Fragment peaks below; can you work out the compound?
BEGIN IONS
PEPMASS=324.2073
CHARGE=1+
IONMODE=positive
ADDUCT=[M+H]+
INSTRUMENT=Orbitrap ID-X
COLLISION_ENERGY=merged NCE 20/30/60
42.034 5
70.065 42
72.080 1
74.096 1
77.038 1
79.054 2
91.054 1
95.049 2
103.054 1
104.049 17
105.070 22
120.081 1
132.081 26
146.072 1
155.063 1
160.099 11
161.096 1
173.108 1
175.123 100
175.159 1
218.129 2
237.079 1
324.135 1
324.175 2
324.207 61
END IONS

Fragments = 175.123 C11H15N2+; 132.081 C9H10N+; 70.065 C4H8N+
Formula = C20H25N3O
Smiles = Cc1ccc(CNC(=O)CN2CCN(c3ccccc3)CC2)cc1
